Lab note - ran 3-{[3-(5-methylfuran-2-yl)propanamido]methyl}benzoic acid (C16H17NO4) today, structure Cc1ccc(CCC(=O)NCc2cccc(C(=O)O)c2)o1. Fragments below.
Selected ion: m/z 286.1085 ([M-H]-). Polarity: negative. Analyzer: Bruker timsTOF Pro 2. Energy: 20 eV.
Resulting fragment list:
   peak_mz   Relative assignment
================================
   187.064        100  C11H9NO2-
   286.109         99 C16H16NO4-
   109.066         38     C7H9O-
   148.076          8   C9H10NO-
   151.063          3   C8H9NO2-
    96.009          3
   132.043          3
   160.040          2   C9H6NO2-
Collision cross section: 168.4
